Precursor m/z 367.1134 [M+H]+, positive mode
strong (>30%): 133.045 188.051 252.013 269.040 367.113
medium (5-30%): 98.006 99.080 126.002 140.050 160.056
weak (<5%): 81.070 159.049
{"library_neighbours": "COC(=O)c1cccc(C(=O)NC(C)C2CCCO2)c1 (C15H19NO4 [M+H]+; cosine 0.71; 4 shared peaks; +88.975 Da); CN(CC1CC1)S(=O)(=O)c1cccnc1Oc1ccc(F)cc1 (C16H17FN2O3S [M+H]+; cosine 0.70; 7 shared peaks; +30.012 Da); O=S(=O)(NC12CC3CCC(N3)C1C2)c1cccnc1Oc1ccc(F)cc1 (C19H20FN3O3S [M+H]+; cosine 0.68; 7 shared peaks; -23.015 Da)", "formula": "C17H19FN2O4S", "fragments": "269.040 C11H10FN2O3S+; 252.013 C11H7FNO3S+; 188.051 C11H7FNO+; 160.056 C10H7FN+; 140.050 C10H6N+", "groups": "sulfonamide; benzene ring; pyridine; aryl fluoride", "smiles": "CC1(NS(=O)(=O)c2cccnc2Oc2ccc(F)cc2)CCOCC1", "instrument": "Bruker timsTOF Pro 2", "collision_energy": "stepped 20/40/60 eV", "ccs": "184.7"}
